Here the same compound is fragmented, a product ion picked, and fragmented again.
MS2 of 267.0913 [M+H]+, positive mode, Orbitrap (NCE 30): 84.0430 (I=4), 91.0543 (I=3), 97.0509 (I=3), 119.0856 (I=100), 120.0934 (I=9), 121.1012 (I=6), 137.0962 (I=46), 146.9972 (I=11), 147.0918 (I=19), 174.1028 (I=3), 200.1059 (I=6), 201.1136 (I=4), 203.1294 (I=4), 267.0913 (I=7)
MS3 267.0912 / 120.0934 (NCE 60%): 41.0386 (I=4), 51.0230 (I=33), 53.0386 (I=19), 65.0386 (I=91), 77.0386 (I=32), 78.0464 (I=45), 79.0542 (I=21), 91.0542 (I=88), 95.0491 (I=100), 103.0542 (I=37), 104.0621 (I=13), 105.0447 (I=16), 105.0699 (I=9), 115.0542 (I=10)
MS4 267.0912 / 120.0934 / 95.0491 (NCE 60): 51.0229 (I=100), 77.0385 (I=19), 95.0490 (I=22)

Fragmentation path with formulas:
C11H15N4O2S+, minus C2H3N4O2S gives C9H12+
{"formula": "C11H14N4O2S", "smiles": "O=S(=O)(Nc1ncn[nH]1)c1c(C)cc(C)cc1C"}
